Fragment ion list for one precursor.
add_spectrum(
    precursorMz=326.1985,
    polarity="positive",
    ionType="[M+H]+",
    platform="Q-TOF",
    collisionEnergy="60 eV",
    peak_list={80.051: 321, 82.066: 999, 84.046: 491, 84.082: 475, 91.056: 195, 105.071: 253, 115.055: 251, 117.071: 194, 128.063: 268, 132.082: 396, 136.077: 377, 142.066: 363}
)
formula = C18H23N5O
smiles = Cc1c(C(=O)N2CCc3ccccc3C2)nnn1C1CCNCC1
